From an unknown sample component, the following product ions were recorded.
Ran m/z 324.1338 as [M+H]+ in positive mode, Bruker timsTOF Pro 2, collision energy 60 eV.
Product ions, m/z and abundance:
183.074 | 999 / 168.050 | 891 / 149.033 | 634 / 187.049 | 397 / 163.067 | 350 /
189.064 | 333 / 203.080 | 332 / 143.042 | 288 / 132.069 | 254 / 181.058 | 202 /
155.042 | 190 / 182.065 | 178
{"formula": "C13H17F4N3O2", "smiles": "CN(CC1CCc2nc(C(F)(F)F)cn2C1)C(=O)OCCF"}
